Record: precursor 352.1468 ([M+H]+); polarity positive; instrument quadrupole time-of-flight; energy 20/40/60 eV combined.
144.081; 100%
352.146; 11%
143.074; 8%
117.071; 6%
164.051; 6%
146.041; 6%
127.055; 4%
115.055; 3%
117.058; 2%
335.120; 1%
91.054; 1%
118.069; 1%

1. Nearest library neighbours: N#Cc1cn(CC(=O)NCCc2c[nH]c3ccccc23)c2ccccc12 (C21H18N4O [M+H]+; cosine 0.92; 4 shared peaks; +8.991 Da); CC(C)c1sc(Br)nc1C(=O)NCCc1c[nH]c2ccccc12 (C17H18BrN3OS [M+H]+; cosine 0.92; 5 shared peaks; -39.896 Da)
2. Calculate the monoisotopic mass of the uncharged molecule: 351.1383
3. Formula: C20H18FN3O2
4. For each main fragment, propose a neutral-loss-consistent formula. 164.051 C9H7FNO+; 146.041 C9H5FN+; 127.055 C10H7+; 115.055 C9H7+
5. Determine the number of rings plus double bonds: 13
6. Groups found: amide, lactam, benzene ring, indole, aryl fluoride
7. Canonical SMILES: O=C1CC(C(=O)NCCc2c[nH]c3ccccc23)c2ccc(F)cc2N1
